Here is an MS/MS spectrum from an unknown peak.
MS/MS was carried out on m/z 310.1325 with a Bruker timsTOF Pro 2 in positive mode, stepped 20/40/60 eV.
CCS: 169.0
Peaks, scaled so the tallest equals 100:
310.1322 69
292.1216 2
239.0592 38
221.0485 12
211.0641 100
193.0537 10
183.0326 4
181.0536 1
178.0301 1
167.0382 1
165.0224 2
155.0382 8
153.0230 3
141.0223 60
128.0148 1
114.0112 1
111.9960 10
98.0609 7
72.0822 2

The [M+H]+ assignment implies a neutral mass of 310.1325 - 1.0073 = 309.1252 Da.
Searched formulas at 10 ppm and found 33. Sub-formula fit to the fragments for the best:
C10H17F2N5O4 +1.2 ppm, 98%
C13H19N5O2S -2.3 ppm, 99%
C15H20ClN3O2 +2.6 ppm, 99%
C14H20N3O3P +3.2 ppm, 99%
C13H16FN5O3 +4.9 ppm, 100%
Fragment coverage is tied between C15H20ClN3O2 and C13H16FN5O3; the assignment is C15H20ClN3O2 (+2.6 ppm, RDBE 7).
Which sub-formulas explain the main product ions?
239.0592 C11H12ClN2O2+, loss of pyrrolidine (C4H9N)
221.0485 C11H10ClN2O+, loss of C4H11NO
211.0641 C10H12ClN2O+, loss of C5H9NO
193.0537 C10H10ClN2+, loss of C5H11NO2
155.0382 C7H8ClN2+, loss of C8H13NO2
141.0223 C6H6ClN2+, loss of C9H15NO2
111.9960 C5H3ClN+, loss of C10H18N2O2
Fragment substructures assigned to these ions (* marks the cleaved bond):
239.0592 *C(=O)C1(O)CCCN(c2ccc(Cl)cn2)C1
221.0485 *C(=O)C1(*)CCCN(c2ccc(Cl)cn2)C1
211.0641 *C1(O)CCCN(c2ccc(Cl)cn2)C1
193.0537 *C1(*)CCCN(c2ccc(Cl)cn2)C1
Identified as O=C(N1CCCC1)C1(O)CCCN(c2ccc(Cl)cn2)C1 (molecular formula C15H20ClN3O2).
